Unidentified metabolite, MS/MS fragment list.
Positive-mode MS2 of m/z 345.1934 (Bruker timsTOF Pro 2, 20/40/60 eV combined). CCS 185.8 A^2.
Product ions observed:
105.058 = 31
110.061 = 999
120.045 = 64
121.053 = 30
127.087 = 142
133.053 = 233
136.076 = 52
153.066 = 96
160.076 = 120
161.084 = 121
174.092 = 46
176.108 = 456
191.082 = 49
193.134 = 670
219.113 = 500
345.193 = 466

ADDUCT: [M+H]+
PRECURSOR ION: C18H25N4O3+
FRAGMENTS: 219.113 C12H15N2O2+, 193.134 C11H17N2O+, 176.108 C11H14NO+, 127.087 C6H11N2O+, 110.061 C6H8NO+
FORMULA: C18H24N4O3
GROUPS: methoxy; aniline nitrogen; urea; benzene ring; pyrrolidine
SMILES: COc1ccccc1N1CCC(NC(=O)NCc2nc(C)c(C)o2)C1
